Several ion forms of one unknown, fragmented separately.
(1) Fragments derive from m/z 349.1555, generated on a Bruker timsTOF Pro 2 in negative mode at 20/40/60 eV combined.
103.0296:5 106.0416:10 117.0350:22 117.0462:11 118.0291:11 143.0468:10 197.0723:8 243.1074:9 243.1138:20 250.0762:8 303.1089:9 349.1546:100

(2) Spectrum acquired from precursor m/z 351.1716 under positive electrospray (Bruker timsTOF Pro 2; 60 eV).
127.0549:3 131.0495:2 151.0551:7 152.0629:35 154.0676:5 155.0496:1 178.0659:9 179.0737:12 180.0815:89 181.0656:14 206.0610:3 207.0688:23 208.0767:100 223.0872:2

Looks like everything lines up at 350.1628 from 349.1555 as [M-H]-, 350.1643 from 351.1716 as [M+H]+ neutral.
Chemical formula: C21H22N2O3. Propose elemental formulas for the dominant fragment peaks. from the [M+H]+ precursor, 208.0767 C14H10NO+, 207.0688 C14H9NO+, 180.0815 C13H10N+, 179.0737 C13H9N+, 178.0659 C13H8N+. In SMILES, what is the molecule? c1(C(NC(=O)C2CC(OCC)C2)c2cccnc2)cc2ccccc2o1. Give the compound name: N-[(1-benzofuran-2-yl)(pyridin-3-yl)methyl]-3-ethoxycyclobutane-1-carboxamide.
